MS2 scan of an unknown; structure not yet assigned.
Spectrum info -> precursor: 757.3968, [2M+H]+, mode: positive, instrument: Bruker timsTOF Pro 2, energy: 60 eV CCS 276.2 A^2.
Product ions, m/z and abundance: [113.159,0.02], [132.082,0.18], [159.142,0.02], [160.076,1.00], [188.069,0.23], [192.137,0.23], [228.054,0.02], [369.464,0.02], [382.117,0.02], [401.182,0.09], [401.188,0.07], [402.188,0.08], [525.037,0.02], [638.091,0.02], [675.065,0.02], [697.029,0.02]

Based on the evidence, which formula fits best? C23H26N2O3
Functional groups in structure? amide, lactam, benzene ring, piperidine
Please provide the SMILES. Cc1ccc(OC2CCN(C(=O)CN3C(=O)CCc4ccccc43)CC2)cc1
